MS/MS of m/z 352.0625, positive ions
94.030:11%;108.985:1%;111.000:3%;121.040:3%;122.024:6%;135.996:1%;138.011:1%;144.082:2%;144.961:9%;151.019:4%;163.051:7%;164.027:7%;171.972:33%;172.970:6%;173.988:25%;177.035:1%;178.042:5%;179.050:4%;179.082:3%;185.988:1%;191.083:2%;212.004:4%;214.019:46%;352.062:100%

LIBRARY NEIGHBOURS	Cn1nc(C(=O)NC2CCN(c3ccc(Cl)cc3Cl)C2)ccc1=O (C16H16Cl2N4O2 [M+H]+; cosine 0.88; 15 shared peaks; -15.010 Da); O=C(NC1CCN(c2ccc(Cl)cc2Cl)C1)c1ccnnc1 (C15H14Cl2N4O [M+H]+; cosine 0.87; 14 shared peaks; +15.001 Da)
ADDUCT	[M+H]+
FORMULA	C16H15Cl2N3O2
FRAGMENTS	214.019 C10H10Cl2N+, 173.988 C7H6Cl2N+, 171.972 C7H4Cl2N+, 144.961 C6H3Cl2+, 94.030 C5H4NO+
GROUPS	amide; aniline nitrogen; benzene ring; pyridine; pyrrolidine; aryl chloride
SMILES	O=C(NC1CCN(c2ccc(Cl)cc2Cl)C1)c1cccc(=O)[nH]1
INSTRUMENT	Bruker timsTOF Pro 2
COLLISION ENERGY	stepped 20/40/60 eV
CCS	179.3
